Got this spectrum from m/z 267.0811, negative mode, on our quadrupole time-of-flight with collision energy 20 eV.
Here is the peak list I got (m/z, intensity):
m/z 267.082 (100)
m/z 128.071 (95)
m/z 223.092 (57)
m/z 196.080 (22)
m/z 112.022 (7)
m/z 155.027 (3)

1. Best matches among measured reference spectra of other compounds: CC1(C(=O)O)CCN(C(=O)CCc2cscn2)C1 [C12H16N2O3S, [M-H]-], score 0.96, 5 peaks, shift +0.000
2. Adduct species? [M-H]-
3. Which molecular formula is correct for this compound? C12H16N2O3S
4. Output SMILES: C(Cc1cscn1)C(=O)N1CCCC(C(=O)O)C1
